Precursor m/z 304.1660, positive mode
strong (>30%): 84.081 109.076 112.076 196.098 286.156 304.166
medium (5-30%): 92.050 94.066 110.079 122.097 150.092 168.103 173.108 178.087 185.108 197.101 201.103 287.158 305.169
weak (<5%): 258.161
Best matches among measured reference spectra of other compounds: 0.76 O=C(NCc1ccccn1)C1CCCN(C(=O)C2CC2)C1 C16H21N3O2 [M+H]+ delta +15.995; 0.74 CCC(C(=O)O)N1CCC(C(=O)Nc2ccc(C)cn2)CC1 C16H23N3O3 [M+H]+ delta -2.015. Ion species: [M+H]+. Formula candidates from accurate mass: C8H23ClFN7O2 (+0.5 ppm), C16H21N3O3 (+1.4 ppm), C12H25F3NO2P (+4.0 ppm), C10H22N7O2P (+4.8 ppm), C16H21F4N (-7.6 ppm); 20 CHNOPSFCl formulas within 10 ppm. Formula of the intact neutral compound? C16H21N3O3. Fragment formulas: 286.156 C16H20N3O2+; 196.098 C10H14NO3+; 112.076 C6H10NO+; 109.076 C6H9N2+; 84.081 C5H10N+. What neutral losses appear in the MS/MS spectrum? H2O (water) to 286.156. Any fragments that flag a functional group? 84.081 = tetrahydropyridinium (piperidine type). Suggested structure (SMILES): Cc1ccnc(NC(=O)C2CCN(C(=O)C3(O)CC3)CC2)c1. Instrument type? Bruker timsTOF Pro 2. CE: 20/40/60 eV combined. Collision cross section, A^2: 166.9.
